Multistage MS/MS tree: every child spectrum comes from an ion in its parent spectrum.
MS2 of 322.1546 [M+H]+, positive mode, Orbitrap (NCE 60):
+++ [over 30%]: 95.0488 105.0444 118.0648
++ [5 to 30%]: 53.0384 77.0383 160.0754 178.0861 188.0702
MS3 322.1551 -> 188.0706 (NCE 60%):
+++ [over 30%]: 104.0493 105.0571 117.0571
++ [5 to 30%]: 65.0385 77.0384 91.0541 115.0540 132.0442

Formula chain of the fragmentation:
C19H20N3O2+ -(C8H10N2)-> C11H10NO2+
Question: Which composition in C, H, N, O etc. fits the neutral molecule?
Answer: C19H19N3O2
Question: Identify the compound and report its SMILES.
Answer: CC(=NNC(=O)c1cccc(N2CCCC2=O)c1)c1ccccc1
